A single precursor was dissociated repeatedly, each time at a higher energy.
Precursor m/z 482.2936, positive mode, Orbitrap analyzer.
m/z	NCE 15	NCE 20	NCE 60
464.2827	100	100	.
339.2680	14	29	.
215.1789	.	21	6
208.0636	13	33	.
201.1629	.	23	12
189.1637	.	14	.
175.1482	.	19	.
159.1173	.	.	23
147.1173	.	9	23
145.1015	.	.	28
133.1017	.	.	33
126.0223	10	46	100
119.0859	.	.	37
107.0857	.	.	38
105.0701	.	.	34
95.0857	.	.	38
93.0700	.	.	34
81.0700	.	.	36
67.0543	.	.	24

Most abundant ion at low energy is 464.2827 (C26H42NO4S+); at high energy it is 126.0223 (C2H8NO3S+).
Q: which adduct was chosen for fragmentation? [M+H-H2O]+. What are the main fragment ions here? 464.2827 C26H42NO4S+; 339.2680 C24H35O+; 215.1789 C16H23+; 208.0636 C7H14NO4S+; 201.1629 C15H21+; 189.1637 C14H21+; 175.1482 C13H19+; 159.1173 C12H15+. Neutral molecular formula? C26H45NO6S. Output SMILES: CC(CCC(=O)NCCS(=O)(=O)O)C1CCC2C3C(O)CC4CC(O)CCC4(C)C3CCC12C. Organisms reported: Homo sapiens.
